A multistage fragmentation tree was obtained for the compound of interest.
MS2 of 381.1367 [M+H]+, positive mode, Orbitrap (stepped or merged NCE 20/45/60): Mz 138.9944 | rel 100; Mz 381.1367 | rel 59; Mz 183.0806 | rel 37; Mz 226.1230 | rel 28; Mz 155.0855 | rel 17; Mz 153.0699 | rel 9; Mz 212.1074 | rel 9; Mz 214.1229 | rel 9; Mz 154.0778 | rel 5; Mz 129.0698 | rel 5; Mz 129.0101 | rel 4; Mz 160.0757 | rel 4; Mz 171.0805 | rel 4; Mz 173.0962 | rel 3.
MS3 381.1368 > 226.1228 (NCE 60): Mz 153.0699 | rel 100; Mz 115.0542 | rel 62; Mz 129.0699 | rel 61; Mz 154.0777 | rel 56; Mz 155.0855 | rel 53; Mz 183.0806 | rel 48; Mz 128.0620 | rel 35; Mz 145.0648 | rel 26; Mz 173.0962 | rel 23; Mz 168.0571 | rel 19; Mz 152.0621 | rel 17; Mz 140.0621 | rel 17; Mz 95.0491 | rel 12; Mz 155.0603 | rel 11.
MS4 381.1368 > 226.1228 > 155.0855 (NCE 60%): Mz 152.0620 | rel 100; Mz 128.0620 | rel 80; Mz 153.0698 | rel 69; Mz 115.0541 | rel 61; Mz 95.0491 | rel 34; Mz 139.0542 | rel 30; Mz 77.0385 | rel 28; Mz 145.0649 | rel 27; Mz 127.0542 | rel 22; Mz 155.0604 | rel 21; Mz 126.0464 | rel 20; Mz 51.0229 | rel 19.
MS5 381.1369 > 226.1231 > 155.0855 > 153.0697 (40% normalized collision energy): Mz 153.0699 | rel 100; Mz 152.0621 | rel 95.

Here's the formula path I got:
C22H22ClN2O2+ -(C7H6ClNO)-> C15H16NO+ -(C3H5NO)-> C12H11+ -(H2)-> C12H9+
Empirical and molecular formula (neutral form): C22H21ClN2O2. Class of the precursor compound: Benzene and substituted derivatives / Benzoyl derivatives. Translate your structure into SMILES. C(=C1CCN(C(=O)c2ccc(Cl)cc2)CC1)c1ccc(C2=NCCO2)cc1.
